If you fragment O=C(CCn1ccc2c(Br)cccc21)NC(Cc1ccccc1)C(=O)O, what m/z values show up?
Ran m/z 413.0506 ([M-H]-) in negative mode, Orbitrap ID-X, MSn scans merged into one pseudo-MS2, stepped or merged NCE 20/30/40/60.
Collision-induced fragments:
# High [> 30 %]
78.9185 [Br-] 193.9601 [C8H5BrN-] 218.0807 [C12H12NO3-]
# Mid [5–30 %]
91.0549 [C7H7-] 174.0915 [C11H12NO-] 70.0295 [C3H4NO-] 147.0445 [C9H7O2-]
# Low [≤ 5 %]
82.0294 [C4H4NO-]
